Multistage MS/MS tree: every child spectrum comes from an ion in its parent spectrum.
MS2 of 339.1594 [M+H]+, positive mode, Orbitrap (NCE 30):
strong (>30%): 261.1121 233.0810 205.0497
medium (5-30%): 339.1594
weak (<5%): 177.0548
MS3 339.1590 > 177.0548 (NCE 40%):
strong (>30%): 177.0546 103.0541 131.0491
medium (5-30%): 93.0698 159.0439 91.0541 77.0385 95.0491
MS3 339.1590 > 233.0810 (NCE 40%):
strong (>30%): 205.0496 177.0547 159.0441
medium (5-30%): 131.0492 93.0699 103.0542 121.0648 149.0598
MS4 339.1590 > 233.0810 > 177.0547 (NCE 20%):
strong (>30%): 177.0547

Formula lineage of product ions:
C21H23O4+ -(C8H10)-> C13H13O4+ -(C3H4O)-> C10H9O3+
Candidate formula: C21H22O4
Molecule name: 3-benzyl-7,8-diethoxy-4-methyl-2H-chromen-2-one
What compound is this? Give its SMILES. c1ccc(Cc2c(C)c3ccc(OCC)c(OCC)c3oc2=O)cc1
